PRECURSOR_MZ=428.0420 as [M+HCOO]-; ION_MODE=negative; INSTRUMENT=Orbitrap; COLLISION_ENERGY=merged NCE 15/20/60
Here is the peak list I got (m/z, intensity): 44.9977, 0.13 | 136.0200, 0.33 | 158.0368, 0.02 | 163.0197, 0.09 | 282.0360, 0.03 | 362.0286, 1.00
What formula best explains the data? C17H12F3NO4S. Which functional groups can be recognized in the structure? alcohol; nitrile; benzene ring; aryl fluoride. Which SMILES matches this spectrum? CS(=O)(=O)c1ccc(Oc2cc(F)cc(C#N)c2)c2c1C(O)C(F)(F)C2.
